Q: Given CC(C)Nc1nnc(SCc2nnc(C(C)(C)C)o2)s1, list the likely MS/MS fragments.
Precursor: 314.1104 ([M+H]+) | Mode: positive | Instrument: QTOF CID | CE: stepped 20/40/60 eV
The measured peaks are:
* 102.0128: 22
* 140.0949: 12
* 143.0648: 11
* 144.0600: 20
* 156.0599: 29
* 171.0596: 17
* 281.1305: 20
* 314.1107: 100
CCS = 179.9
